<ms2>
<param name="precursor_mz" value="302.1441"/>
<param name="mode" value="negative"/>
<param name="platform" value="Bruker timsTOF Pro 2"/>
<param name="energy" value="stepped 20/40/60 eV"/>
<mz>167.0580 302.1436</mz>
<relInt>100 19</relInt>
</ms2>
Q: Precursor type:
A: [M-H]-
Q: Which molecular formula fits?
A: C12H19F2N5O2
Q: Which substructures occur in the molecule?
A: methoxy; urea; piperidine
Q: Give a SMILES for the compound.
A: COCc1nnc(CNC(=O)N2CCC(F)(F)C(C)C2)[nH]1
